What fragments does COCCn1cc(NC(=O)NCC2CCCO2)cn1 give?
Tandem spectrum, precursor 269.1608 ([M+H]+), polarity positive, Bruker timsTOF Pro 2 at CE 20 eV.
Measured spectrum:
# Minor (up to 5%)
185.1038 [C7H13N4O2+]	84.0811 [C5H10N+]	67.0547 [C5H7+]
# Moderate (5 to 30%)
269.1613 [C12H21N4O3+]	168.0774 [C7H10N3O2+]	142.0982 [C6H12N3O+]	85.0653 [C5H9O+]
# Major (over 30%)
102.0918 [C5H12NO+]
CCS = 164.8
